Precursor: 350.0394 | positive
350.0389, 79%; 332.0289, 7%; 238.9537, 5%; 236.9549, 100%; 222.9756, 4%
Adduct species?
[M+H]+
Based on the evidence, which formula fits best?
C16H16BrNO3
Fragmentation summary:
332.0289 C16H15BrNO2+; 236.9549 C10H6BrO2+
What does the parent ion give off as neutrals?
H2O (water) to 332.0289
What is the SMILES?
Cc1cc(Br)c2oc(C(=O)N3CC(O)(C4CC4)C3)cc2c1
Which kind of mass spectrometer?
Bruker timsTOF Pro 2
Collision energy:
20 eV
Collision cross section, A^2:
175.0
